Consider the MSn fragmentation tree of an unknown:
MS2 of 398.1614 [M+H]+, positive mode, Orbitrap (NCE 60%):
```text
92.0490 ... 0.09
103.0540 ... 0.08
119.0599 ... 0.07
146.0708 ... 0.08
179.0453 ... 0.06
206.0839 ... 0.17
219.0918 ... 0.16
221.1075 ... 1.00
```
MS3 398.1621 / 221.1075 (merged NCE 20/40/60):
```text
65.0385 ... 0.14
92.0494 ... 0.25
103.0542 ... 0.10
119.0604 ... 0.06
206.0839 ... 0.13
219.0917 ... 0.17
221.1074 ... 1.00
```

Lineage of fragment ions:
C23H20N5O2+, minus C8H7N3O2 gives C15H13N2+
1. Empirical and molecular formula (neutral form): C23H19N5O2
2. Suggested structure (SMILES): c1(-c2ccco2)cc(C(=O)NC(Cc2ccccc2)c2nc3ccccc3[nH]2)n[nH]1
